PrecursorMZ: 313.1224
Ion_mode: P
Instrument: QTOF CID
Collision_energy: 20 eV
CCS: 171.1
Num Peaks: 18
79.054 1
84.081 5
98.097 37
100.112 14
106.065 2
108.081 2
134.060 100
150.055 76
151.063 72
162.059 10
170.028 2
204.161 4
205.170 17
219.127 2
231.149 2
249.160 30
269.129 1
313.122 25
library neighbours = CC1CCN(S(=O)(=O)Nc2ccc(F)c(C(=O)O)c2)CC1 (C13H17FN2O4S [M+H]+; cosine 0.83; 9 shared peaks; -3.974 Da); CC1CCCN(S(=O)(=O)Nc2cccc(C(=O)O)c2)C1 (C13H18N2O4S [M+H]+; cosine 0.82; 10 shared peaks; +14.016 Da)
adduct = [M+H]+
neutral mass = 312.1144
formula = C14H20N2O4S
fragments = 162.059 C6H12NO2S+; 151.063 C8H9NO2+; 150.055 C8H8NO2+; 134.060 C8H8NO+; 100.112 C6H14N+; 98.097 C6H12N+; 84.081 C5H10N+
diagnostic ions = 84.081 = tetrahydropyridinium (piperidine type)
groups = carboxylic acid, aniline nitrogen, sulfonamide, benzene ring, piperidine
smiles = CC1CCCN(S(=O)(=O)N(C)c2ccc(C(=O)O)cc2)C1
